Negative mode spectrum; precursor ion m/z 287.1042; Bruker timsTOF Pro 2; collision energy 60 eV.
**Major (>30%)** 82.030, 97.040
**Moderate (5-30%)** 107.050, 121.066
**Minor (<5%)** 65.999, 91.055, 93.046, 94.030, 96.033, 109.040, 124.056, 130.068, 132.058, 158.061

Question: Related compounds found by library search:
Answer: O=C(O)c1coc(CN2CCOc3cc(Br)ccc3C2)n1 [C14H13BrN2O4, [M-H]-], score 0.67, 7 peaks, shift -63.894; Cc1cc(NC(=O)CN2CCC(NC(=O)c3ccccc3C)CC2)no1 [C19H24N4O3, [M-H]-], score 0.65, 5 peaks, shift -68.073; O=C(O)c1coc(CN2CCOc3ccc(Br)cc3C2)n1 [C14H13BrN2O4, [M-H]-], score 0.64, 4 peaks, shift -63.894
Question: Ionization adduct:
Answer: [M-H]-
Question: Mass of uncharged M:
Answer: 288.1110
Question: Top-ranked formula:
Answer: C15H16N2O4
Question: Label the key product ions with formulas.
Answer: 121.066 C8H9O-; 97.040 C4H5N2O-; 82.030 C4H4NO-
Question: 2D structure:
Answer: Cc1ccc2c(c1)CN(Cc1nc(C(=O)O)co1)CCO2
